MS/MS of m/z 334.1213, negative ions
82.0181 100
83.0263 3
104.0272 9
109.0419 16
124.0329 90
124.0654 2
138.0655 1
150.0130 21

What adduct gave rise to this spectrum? [M-H]-
What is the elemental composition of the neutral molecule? C16H18FN3O4
Key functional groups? amide, methoxy, benzene ring, pyrazole, aryl fluoride
Annotated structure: COc1ccc(F)cc1CC(=O)NC1COCC1Oc1cn[nH]c1
Which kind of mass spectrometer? Bruker timsTOF Pro 2
CE: 60 eV
Collision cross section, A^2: 173.6
